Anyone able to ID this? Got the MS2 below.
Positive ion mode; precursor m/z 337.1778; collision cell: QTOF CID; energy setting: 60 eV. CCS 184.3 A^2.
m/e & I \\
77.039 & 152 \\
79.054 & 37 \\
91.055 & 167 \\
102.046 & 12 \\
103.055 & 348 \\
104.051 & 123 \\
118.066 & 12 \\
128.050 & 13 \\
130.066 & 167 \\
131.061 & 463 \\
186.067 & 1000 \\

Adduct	[M+H]+
Neutral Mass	336.1699
Precursor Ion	C18H21N6O+
Fragments	186.067 C10H8N3O+; 131.061 C8H7N2+; 91.055 C7H7+
Diagnostic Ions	77.039 = phenyl
Formula	C18H20N6O
Rdbe	12
Groups	amide, benzene ring, piperidine, pyrazole
Smiles	Cc1cccc(-n2ncc(C(=O)N3CCCC(n4cccn4)C3)n2)c1
